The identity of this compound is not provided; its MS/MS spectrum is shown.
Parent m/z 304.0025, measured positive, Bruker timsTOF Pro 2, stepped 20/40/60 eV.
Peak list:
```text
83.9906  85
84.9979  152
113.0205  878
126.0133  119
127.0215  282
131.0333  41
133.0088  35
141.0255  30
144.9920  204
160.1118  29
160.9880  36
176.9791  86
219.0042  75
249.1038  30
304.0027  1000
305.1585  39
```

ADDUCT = [M+H-CH3OH]+
FORMULA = C11H11F2N3O3S2
SMILES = COC(C)c1nsc(NS(=O)(=O)c2ccc(F)c(F)c2)n1
